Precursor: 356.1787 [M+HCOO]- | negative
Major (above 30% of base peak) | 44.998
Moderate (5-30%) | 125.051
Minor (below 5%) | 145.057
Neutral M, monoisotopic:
311.1809
Formulas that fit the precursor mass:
C16H23F2N3O (-1.4 ppm), C19H22FN3 (+2.3 ppm), C11H29N5OS2 (-2.7 ppm), C9H20F3N9 (+3.6 ppm), C11H21N9O2 (-4.3 ppm); 10 CHNOPSFCl formulas within 5 ppm
What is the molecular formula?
C16H23F2N3O
Give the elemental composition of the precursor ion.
C17H24F2N3O3-
Functional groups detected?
amide; pyrazole
SMILES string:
C1C2CCC1C(C(C)NC(=O)Cn1nc(C(F)F)cc1C)C2
Which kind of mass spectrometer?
Orbitrap ID-X
Which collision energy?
NCE 60
